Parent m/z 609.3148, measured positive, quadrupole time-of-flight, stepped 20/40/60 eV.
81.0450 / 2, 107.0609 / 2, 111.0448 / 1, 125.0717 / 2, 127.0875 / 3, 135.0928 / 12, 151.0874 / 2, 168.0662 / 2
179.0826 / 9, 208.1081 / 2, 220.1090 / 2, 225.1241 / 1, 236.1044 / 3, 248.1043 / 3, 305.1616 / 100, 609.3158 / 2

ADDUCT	[2M+H]+
NEUTRAL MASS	304.1535
FORMULA	C15H20N4O3
FRAGMENTS	305.1616 C15H21N4O3+, 179.0826 C9H11N2O2+, 135.0928 C8H11N2+
SMILES	O=C(C1CCCOC1c1cn[nH]c1)N1CC(=O)N(C2CC2)C1
